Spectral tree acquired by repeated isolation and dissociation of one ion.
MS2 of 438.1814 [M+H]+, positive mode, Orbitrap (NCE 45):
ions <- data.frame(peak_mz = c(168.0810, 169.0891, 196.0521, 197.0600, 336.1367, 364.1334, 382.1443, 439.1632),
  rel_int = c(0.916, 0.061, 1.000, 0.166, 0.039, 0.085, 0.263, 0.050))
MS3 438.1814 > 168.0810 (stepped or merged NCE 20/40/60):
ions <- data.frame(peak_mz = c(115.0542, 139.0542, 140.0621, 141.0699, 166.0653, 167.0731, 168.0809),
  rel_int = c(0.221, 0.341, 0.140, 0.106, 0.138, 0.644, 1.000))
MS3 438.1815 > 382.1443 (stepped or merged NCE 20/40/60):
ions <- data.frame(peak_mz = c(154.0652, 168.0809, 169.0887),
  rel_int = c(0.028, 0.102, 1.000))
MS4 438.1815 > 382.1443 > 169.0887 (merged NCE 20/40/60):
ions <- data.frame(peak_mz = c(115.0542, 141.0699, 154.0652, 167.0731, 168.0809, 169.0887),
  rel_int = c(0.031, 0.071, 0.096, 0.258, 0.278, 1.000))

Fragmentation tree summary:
C27H24N3O3+ -(C15H14N2O3)-> C12H10N+
C27H24N3O3+ -(C2H4N2)-> C25H20NO3+ -(C13H9O3)-> C12H11N+
{"formula": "C27H23N3O3", "smiles": "CN(Cc1cccc(-c2ccncc2)c1)C(=O)Oc1ccc(-c2ccc(C(N)=O)cc2)cc1"}
